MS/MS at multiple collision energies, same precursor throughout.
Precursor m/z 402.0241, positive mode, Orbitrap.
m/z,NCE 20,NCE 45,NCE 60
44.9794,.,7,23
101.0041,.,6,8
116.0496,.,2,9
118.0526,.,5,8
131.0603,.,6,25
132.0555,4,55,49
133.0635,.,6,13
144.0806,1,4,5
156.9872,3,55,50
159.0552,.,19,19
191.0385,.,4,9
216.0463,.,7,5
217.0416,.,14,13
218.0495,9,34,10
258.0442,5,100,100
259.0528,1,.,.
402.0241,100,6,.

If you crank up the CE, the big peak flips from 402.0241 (C17H13ClN5OS2+) to 258.0442 (C11H8N5OS+).
Adduct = [M+H]+
Fragments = 258.0442 C11H8N5OS+; 218.0495 C9H8N5S+; 156.9872 C7H6ClS+; 44.9794 CHS+
Formula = C17H12ClN5OS2
Smiles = O=C(CSc1ccc(Cl)cc1)Nc1ccc(-c2nn3cnnc3s2)cc1
